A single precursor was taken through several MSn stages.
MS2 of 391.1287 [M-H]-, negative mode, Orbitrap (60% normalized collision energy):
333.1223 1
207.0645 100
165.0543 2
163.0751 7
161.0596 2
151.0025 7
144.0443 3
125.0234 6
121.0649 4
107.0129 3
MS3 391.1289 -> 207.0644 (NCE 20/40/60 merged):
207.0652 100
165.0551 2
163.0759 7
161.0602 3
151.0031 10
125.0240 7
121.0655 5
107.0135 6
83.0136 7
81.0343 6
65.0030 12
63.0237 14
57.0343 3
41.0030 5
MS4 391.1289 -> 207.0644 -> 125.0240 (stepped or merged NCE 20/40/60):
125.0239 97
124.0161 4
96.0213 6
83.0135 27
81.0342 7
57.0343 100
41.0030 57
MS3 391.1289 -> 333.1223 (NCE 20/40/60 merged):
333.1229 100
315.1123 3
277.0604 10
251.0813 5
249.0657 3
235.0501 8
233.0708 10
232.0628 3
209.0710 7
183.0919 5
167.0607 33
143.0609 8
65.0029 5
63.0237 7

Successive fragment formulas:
C22H19N2O5- -(C2H2O2)-> C20H17N2O3-
- Identify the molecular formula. C22H20N2O5
- Structure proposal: CC1(C)CC(=O)c2c(O)cc(OCC(=O)Nc3cccc4ncccc34)cc2O1
- What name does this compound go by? 2-[(5-hydroxy-2,2-dimethyl-4-oxo-3,4-dihydro-2H-chromen-7-yl)oxy]-N-(5-quinolinyl)acetamide
